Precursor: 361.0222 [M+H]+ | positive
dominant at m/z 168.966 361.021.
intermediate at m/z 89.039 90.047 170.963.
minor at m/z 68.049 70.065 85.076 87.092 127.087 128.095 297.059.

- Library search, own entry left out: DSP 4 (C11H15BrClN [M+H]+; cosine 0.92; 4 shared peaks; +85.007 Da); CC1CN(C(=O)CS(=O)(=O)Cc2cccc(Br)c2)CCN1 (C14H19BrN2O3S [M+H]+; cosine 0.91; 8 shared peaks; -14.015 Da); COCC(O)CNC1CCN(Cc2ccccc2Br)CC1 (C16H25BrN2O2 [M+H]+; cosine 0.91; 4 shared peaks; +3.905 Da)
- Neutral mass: 360.0143
- Deduce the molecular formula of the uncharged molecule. C13H17BrN2O3S
- Annotated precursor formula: C13H18BrN2O3S+
- From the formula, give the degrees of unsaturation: 6
- SMILES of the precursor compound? c1(Br)cccc(CS(=O)(=O)CC(=O)N2CCC(N)C2)c1
- Can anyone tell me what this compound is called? 1-(3-aminopyrrolidin-1-yl)-2-[(3-bromophenyl)methanesulfonyl]ethan-1-one
- MS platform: Bruker timsTOF Pro 2
- Energy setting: stepped 20/40/60 eV
- Collision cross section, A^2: 167.0
